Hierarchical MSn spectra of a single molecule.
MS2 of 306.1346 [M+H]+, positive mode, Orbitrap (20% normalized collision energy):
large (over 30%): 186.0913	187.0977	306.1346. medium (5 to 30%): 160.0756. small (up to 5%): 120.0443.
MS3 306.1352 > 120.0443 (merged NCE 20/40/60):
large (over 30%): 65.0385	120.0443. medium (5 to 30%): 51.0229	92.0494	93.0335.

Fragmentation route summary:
C17H16N5O+ -(C10H10N4)-> C7H6NO+
Deduce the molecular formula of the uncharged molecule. C17H15N5O
Q: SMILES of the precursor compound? N#Cc1nccnc1N1CCCC(c2nc3ccccc3o2)C1
